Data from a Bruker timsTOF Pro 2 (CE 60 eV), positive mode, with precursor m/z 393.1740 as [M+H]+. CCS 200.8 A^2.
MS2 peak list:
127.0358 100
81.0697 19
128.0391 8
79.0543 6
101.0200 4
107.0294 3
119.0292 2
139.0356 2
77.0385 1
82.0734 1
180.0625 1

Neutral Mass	392.1660
Formula	C19H22F2N4O3
Rdbe	10
Smiles	c1cc(F)cc(F)c1Cn1nnc(C(=O)NC2CCC(C(=O)OC)CC2)c1C
